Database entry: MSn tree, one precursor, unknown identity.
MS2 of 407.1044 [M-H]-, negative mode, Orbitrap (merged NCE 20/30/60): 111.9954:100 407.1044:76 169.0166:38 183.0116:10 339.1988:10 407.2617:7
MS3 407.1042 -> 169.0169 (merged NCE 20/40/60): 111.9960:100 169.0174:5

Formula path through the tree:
C19H21Cl2N4O2- -(C12H15ClN2O)-> C7H6ClN2O-
1. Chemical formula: C19H22Cl2N4O2
2. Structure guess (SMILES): N(C(=O)c1ccncc1Cl)C(CC(C)C)CN(C)C(=O)c1ccncc1Cl
